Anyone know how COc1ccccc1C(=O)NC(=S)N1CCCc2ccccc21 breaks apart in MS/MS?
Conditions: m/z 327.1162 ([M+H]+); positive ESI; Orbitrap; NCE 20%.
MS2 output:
134.0960[565] C9H12N+
135.0436[961] C8H7O2+
176.0526[999] C10H10NS+
327.1162[106] C18H19N2O2S+
